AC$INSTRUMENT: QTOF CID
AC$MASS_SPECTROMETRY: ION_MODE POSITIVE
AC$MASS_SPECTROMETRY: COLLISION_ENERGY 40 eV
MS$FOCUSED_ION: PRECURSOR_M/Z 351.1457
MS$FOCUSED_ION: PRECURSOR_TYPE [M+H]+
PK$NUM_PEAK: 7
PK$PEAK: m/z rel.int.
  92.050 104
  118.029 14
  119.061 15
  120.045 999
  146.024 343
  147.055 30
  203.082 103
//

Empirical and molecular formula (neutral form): C19H18N4O3. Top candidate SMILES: C1(NC(=O)Nc2ccc(C(=O)N3CC(=O)Nc4ccccc43)cc2)CC1.
